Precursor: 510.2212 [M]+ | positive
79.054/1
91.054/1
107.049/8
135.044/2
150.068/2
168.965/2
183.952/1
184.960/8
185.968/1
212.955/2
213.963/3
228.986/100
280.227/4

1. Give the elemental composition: C26H41BrNO4+
2. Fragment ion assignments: 228.986 C9H10BrO2+; 184.960 C7H6BrO+; 107.049 C7H7O+
3. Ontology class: Prenol lipids / Monoterpenoids
4. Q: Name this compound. Pinaverium
5. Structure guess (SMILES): COc1cc(Br)c(C[N+]2(CCOCCC3CCC4CC3C4(C)C)CCOCC2)cc1OC
6. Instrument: Orbitrap ID-X
7. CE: stepped or merged NCE 20/30/60
